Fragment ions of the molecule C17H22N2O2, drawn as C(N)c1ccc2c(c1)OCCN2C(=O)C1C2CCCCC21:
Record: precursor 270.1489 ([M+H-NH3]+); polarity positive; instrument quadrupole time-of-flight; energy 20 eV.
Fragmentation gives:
-----
148.076, 100 [C9H10NO+]
123.081, 70 [C8H11O+]
270.149, 23 [C17H20NO2+]
95.086, 20 [C7H11+]
79.054, 7 [C6H7+]
252.138, 2 [C17H18NO+]
-----
CCS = 162.1
